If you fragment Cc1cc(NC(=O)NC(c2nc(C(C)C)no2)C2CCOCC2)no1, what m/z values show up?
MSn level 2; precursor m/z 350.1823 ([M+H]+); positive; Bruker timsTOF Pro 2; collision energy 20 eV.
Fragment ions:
intense (> 30 %)	114.092 [C6H12NO+]; 125.035 [C5H5N2O2+]; 226.156 [C11H20N3O2+]
moderate (5–30 %)	99.056 [C4H7N2O+]; 97.065 [C6H9O+]; 350.182 [C16H24N5O4+]
faint (≤ 5 %)	238.119 [C11H16N3O3+]; 113.072 [C5H9N2O+]
